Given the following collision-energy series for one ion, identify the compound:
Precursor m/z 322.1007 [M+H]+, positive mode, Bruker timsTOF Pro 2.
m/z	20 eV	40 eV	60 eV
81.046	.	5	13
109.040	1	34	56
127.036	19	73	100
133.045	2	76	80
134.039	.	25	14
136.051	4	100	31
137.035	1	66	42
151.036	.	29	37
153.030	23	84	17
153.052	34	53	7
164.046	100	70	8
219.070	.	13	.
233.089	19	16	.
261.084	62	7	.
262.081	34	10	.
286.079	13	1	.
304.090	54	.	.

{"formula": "C15H13F2N3O3", "smiles": "C(=O)(O)c1cnn(C)c1C(=O)NC1CC1c1cccc(F)c1F"}
